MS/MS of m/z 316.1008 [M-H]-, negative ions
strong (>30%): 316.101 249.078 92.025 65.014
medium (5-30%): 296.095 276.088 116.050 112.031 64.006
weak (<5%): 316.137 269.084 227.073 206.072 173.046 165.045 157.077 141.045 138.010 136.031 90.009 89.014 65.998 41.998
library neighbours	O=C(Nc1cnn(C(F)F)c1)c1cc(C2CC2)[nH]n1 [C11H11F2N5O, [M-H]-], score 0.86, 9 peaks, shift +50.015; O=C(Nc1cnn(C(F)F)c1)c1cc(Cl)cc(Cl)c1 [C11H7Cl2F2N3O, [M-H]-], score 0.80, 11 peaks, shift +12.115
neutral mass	317.1088
candidate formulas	C18H12FN5 (+1.3 ppm), C14H17F2NO5 (+1.9 ppm), C15H13F2N5O (-2.3 ppm), C9H18ClF2N5O3 (+4.6 ppm), C11H25Cl2N3OS (-4.6 ppm); 24 CHNOPSFCl formulas within 5 ppm
formula	C15H13F2N5O
neutral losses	FH (hydrogen fluoride) to 296.095
diagnostic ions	41.998 = cyanate
groups	amide; benzene ring; pyrazole
smiles	Cc1nn(-c2ccccc2)cc1C(=O)Nc1cnn(C(F)F)c1
instrument	Orbitrap ID-X
collision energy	NCE 20/30/60 merged
